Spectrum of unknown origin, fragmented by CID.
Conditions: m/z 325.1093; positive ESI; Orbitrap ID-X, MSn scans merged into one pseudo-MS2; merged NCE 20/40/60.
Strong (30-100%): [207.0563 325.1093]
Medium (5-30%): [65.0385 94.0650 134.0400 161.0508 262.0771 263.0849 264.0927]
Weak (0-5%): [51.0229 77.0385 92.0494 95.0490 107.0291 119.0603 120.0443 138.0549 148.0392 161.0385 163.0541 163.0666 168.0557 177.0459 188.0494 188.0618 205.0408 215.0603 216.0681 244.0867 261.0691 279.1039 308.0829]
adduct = [M+H]+
formula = C17H13FN4O2
groups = carboxylic acid; aniline nitrogen; benzene ring; pyrimidine; aryl fluoride
smiles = O=C(O)c1ccccc1Nc1nc(Nc2ccccc2)ncc1F
